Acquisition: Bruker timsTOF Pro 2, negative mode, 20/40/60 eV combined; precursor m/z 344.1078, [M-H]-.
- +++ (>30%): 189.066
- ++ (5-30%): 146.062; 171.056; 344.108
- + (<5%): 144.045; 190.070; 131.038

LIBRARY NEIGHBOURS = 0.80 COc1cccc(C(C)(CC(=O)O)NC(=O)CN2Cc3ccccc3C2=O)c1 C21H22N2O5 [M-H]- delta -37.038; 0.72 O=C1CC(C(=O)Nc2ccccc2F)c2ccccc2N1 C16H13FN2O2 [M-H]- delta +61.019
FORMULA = C17H19N3O3S
FRAGMENTS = 189.066 C10H9N2O2-, 171.056 C10H7N2O-, 146.062 C9H8NO-
SMILES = C1(NC(=O)C(C)c2cccs2)CCCc2[nH]c(=O)c(C(N)=O)cc21
